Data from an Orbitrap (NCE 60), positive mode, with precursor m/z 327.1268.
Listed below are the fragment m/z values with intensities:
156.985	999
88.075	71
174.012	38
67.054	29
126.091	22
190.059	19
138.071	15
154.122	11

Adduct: [M+H]+
Peak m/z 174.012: C7H6ClFNO+
For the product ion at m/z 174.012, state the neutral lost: C9H15NO
Formula: C16H20ClFN2O2
Ring/double-bond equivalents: 7
Predicted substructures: amide; tertiary amine; benzene ring; morpholine; aryl fluoride; aryl chloride
What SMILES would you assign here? O=C(NCC1(N2CCOCC2)CCC1)c1c(F)cccc1Cl
